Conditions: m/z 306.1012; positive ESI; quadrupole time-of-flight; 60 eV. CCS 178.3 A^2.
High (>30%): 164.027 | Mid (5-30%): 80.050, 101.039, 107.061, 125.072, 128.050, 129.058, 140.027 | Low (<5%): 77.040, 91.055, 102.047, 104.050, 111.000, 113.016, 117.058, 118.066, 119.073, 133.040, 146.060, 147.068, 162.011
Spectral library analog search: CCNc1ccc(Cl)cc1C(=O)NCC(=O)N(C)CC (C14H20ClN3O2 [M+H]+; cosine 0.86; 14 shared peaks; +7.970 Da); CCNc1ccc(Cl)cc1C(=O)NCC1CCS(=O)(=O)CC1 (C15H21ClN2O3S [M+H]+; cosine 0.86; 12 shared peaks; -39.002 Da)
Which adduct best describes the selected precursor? [M+H]+
Possible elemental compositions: C8H15F4N5OS (+1.9 ppm), C15H16ClN3O2 (+2.7 ppm), C9H17F2NO8 (+5.6 ppm); 49 CHNOPSFCl formulas within 10 ppm
Molecular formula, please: C15H16ClN3O2
Determine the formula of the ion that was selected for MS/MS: C15H17ClN3O2+
Enter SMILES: CCNc1ccc(Cl)cc1C(=O)Nc1c[nH]c(=O)c(C)c1
